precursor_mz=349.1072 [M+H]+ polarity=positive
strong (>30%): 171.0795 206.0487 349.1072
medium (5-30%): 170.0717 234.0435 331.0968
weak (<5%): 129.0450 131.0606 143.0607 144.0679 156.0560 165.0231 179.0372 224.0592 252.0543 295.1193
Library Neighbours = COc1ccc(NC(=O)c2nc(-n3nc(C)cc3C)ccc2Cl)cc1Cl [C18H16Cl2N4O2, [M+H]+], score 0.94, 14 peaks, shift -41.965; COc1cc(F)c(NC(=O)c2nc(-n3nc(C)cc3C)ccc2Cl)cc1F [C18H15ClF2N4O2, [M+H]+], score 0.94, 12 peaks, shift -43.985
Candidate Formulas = C16H17ClN4O3 (+2.9 ppm), C16H16F4O4 (+4.2 ppm), C19H13FN4O2 (-6.7 ppm), C10H16N6O8 (-8.7 ppm); 109 CHNOPSFCl formulas within 10 ppm
Formula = C16H17ClN4O3
Neutral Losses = H2O (water) to 331.0968
Groups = carboxylic acid; amide; pyridine; pyrrolidine; pyrazole; aryl chloride
Name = 1-[3-chloro-6-(3,5-dimethyl-1H-pyrazol-1-yl)pyridine-2-carbonyl]pyrrolidine-3-carboxylic acid
Smiles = Cc1cc(C)n(-c2ccc(Cl)c(C(=O)N3CCC(C(=O)O)C3)n2)n1
Instrument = Bruker timsTOF Pro 2
Collision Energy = 20/40/60 eV combined
